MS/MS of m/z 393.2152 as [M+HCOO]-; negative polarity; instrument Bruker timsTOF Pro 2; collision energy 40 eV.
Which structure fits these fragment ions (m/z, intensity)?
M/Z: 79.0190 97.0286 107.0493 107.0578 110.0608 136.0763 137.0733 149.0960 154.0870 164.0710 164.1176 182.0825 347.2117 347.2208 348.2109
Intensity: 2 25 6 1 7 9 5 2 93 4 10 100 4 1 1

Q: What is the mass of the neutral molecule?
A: 348.2161
Q: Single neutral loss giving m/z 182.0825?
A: C10H17N3O2
Q: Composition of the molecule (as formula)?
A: C18H28N4O3
Q: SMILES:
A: Cn1cc(NC(=O)NCC2CC3CC2C(O)C3O)c(C2CCCC2)n1
